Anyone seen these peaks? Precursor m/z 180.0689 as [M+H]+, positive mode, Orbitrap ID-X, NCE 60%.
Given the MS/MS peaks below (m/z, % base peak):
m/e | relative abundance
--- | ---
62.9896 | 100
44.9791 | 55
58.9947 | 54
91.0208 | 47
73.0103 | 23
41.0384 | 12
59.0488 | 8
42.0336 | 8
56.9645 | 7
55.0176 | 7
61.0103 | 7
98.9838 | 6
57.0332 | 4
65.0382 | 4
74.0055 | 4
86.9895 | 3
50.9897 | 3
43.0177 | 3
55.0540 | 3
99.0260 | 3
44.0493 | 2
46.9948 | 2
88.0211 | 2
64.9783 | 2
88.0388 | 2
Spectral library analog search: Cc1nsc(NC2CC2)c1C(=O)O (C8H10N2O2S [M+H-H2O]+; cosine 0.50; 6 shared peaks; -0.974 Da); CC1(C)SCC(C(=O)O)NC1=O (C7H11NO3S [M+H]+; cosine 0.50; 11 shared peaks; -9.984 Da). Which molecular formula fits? C6H13NO3S. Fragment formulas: 91.0208 C3H7OS+; 73.0103 C3H5S+; 58.9947 C2H3S+; 44.9791 CHS+; 41.0384 C3H5+. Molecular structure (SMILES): NC(CSCCCO)C(=O)O. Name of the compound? Fudosteine.
